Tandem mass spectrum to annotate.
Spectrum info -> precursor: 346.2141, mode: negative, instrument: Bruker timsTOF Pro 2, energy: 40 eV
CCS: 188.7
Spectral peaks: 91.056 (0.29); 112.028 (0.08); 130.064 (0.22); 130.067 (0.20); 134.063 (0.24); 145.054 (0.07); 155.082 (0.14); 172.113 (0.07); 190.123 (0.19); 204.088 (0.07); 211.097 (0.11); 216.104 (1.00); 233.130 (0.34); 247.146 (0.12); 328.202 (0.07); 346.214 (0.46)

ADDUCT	[M-H]-
FORMULA	C19H29N3O3
NAME	N-[(3-hydroxy-1-methylpyrrolidin-3-yl)methyl]-3-methyl-2-[(3-methylphenyl)formamido]butanamide
SMILES	Cc1cccc(C(=O)NC(C(=O)NCC2(O)CCN(C)C2)C(C)C)c1
